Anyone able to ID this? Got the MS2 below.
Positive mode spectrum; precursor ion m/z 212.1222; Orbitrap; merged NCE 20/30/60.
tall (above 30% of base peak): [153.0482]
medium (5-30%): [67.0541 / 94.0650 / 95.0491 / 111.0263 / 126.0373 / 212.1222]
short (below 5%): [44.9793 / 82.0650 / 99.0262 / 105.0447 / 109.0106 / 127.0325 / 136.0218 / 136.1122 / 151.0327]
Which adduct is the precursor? [M+H]+. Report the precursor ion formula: C10H18N3S+. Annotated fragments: 153.0482 C7H9N2S+; 151.0327 C7H7N2S+; 126.0373 C6H8NS+; 67.0541 C5H7+. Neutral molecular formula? C10H17N3S. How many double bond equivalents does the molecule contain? 4. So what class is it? Amines. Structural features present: secondary amine, thiazole. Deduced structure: CCCNC1CCc2nc(N)sc2C1.
